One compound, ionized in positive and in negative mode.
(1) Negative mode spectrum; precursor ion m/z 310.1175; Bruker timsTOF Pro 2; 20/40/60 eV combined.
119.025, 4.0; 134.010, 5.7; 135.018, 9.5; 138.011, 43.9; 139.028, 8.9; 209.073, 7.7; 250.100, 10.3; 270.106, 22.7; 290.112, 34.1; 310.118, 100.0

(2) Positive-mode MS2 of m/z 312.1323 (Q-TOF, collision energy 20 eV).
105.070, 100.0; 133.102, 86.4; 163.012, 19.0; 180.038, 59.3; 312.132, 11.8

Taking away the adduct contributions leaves 311.1248 from 310.1175 as [M-H]-, 311.1250 from 312.1323 as [M+H]+.
Formula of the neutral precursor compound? C15H16F3N3O. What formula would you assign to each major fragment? from the [M+H]+ precursor, 180.038 C5H5F3N3O+, 163.012 C5H2F3N2O+, 133.102 C10H13+, 105.070 C8H9+. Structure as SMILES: Cc1ccccc1CC(C)NC(=O)c1nc[nH]c1C(F)(F)F.
